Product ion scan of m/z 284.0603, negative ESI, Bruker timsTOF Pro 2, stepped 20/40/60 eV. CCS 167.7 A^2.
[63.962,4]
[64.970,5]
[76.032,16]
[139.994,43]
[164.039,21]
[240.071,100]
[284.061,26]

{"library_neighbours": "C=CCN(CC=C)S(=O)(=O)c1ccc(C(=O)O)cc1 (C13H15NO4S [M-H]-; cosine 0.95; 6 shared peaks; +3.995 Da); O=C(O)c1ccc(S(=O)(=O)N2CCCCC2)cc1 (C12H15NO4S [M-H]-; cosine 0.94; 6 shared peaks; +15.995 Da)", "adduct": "[M-H]-", "candidate_formulas": "C12H13ClFN3O2 (-1.6 ppm), C12H15NO5S (+1.7 ppm), C13H17ClNO2P (-3.4 ppm), C10H18ClFNO3P (-7.4 ppm), C18H8FN3 (-9.3 ppm); 34 CHNOPSFCl formulas within 10 ppm", "formula": "C12H15NO5S", "fragments": "240.071 C11H14NO3S-; 164.039 C5H10NO3S-; 139.994 C6H4O2S-", "neutral_losses": "CO2 (carbon dioxide) to 240.071", "rdbe": "6", "smiles": "CC1COCCN1S(=O)(=O)c1ccc(C(=O)O)cc1", "name": "4-[(3-methylmorpholin-4-yl)sulfonyl]benzoic acid"}
